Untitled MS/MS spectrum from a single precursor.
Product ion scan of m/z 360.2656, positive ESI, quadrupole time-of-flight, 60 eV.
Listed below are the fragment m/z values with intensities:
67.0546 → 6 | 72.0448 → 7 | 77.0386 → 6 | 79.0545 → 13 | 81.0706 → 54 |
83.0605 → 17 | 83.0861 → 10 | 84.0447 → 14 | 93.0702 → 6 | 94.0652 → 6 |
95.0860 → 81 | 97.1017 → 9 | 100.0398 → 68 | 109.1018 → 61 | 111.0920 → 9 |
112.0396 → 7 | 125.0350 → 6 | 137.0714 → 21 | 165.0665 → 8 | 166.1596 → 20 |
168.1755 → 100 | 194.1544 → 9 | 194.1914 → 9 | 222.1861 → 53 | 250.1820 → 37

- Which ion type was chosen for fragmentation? [M+H]+
- Deduce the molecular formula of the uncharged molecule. C21H33N3O2
- Predicted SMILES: O=C(CCc1nc(C2CCCC2)no1)N1CCCC2(CCCCC2)CC1
